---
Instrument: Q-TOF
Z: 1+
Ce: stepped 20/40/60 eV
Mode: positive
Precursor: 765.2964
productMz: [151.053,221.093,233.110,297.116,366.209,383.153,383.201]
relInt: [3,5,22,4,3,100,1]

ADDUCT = [2M+H]+
FORMULA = C20H19FN4O3
